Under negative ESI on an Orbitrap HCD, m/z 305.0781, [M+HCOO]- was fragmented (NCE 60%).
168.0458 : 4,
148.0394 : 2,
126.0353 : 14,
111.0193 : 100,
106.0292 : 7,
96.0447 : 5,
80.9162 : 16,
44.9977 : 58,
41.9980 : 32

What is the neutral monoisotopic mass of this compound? 260.0808
Possible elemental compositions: C13H18ClFS (-1.1 ppm), C10H13FN2O5 (-3.7 ppm), C14H8N6 (-4.4 ppm); 13 CHNOPSFCl formulas within 5 ppm
Which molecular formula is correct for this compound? C10H13FN2O5
MS2 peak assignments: 111.0193 C4H3N2O2-, 41.9980 CNO-
Are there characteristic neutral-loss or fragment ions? 41.9980 = cyanate
Predicted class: Pyrimidine 2-deoxyribonucleosides
Substructure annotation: alcohol, pyrimidine
Can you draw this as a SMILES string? CC1(F)C(O)C(CO)OC1n1ccc(=O)[nH]c1=O
